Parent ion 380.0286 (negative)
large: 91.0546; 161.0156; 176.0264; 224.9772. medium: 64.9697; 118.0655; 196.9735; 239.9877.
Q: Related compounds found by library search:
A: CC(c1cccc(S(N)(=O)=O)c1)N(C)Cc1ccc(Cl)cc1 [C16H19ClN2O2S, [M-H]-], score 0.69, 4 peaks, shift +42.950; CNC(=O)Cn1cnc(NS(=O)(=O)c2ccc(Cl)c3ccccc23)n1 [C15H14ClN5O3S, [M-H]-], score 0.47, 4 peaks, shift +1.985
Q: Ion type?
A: [M+Cl]-
Q: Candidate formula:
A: C18H16ClNO2S
Q: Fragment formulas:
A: 224.9772 C10H6ClO2S-; 161.0156 C10H6Cl-; 64.9697 HO2S-
Q: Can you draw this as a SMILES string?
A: O=S(=O)(NCCc1ccccc1)c1ccc(Cl)c2ccccc12
Q: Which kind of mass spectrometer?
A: Orbitrap ID-X
Q: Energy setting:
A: NCE 60%
